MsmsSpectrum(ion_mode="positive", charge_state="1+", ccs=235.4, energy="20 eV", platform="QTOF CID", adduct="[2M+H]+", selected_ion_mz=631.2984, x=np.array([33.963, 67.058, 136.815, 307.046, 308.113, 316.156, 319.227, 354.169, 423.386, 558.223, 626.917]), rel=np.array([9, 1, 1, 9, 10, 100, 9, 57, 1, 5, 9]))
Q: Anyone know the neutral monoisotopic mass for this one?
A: 315.1446
Q: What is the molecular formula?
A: C16H20F3NO2
